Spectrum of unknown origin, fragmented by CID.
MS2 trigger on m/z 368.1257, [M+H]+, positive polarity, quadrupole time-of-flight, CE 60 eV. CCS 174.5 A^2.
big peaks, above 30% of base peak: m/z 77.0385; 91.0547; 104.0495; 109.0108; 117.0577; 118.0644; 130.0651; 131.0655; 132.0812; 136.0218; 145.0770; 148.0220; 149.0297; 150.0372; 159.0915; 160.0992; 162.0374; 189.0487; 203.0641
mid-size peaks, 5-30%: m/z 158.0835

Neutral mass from [M+H]+: 368.1257 - 1.0073 = 367.1184 Da.
Neutral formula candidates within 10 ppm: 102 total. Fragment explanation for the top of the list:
C15H24F2NO3PS +0.5 ppm, 98%
C17H22FN3OS2 -1.1 ppm, 100%
C14H20F3N3O3S +1.8 ppm, 100%
C20H21N3S2 +2.0 ppm, 100%
C12H17N9O3S +2.5 ppm, 100%
Same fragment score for C14H20F3N3O3S and C20H21N3S2; reported formula C14H20F3N3O3S (error +1.8 ppm, RDBE 5).
Can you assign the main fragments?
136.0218 C7H6NS+, loss of C7H15F3N2O3
132.0812 C9H10N+, loss of C5H11F3N2O3S
130.0651 C9H8N+, loss of C5H13F3N2O3S
117.0577 C8H7N+, loss of C6H14F3N2O3S
104.0495 C7H6N+, loss of C7H15F3N2O3S
Hence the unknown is c1cccc(N2CCN(CC(O)CC(F)(F)F)CC2)c1S(N)(=O)=O, corresponding to C14H20F3N3O3S.
